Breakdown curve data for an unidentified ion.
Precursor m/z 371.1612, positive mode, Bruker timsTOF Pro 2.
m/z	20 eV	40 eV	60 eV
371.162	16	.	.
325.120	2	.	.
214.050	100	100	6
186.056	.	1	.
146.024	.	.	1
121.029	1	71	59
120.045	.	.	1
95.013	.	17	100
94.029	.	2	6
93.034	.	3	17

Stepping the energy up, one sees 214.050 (C12H8NO3+) lose its lead to 95.013 (C5H3O2+).
Adduct	[M+H]+
Formula	C20H22N2O5
Smiles	CCOC(=O)C1CCCN(C(=O)c2ccc(NC(=O)c3ccco3)cc2)C1
